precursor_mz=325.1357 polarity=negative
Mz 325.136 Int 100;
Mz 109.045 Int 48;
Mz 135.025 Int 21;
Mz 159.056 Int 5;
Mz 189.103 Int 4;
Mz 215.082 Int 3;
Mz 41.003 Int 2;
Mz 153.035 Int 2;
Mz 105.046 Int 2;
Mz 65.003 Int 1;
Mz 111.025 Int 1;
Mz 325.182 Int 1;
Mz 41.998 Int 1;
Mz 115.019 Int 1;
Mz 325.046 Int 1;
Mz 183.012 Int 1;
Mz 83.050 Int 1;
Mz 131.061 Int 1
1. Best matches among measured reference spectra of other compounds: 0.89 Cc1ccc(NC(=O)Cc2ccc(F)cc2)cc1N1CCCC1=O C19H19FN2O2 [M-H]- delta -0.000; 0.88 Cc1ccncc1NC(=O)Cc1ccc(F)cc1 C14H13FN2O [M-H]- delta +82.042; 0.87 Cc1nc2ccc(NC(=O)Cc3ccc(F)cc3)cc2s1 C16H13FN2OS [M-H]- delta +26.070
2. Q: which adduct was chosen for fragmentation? [M-H]-
3. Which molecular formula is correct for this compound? C19H19FN2O2
4. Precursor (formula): C19H18FN2O2-
5. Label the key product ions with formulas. 159.056 C9H7N2O-; 135.025 C8H4FO-; 109.045 C7H6F-
6. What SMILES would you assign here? O=C(Cc1ccc(F)cc1)Nc1ccc(N2CCCCC2=O)cc1
7. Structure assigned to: 2-(4-fluorophenyl)-N-[4-(2-oxopiperidin-1-yl)phenyl]acetamide
8. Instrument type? Orbitrap ID-X, MSn scans merged into one pseudo-MS2
9. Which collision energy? merged NCE 20/30/40/60
